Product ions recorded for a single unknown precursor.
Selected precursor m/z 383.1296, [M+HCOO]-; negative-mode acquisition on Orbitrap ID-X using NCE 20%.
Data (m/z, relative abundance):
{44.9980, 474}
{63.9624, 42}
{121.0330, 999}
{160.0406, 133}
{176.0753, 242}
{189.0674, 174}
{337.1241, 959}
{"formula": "C16H22N2O4S", "smiles": "C1(S(=O)(=O)CC(C)C)CN(C(=O)CNC(=O)c2ccccc2)C1"}
